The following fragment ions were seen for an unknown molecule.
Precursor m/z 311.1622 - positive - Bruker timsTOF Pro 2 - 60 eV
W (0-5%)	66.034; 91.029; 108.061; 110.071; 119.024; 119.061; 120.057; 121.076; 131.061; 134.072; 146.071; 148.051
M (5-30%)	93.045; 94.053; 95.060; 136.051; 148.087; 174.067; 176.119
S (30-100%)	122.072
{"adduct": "[M+H]+", "formula": "C16H18N6O", "smiles": "Cc1cc(N2CCC(n3c(=O)[nH]c4cccnc43)CC2)ncn1", "name": "3-[1-(6-methylpyrimidin-4-yl)piperidin-4-yl]-1H,2H,3H-imidazo[4,5-b]pyridin-2-one"}
